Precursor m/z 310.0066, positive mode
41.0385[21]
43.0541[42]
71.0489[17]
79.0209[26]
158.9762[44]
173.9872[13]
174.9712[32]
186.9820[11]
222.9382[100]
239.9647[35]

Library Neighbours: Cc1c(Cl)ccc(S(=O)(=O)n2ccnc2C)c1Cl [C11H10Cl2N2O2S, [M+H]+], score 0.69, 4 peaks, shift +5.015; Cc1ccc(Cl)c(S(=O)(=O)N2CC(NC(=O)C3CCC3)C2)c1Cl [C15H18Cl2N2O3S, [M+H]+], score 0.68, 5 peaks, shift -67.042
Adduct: [M+H]+
Formula: C11H13Cl2NO3S
Smiles: Cc1ccc(Cl)c(S(=O)(=O)NC(=O)C(C)C)c1Cl
Instrument: Orbitrap ID-X
Collision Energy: 30% (normalized)
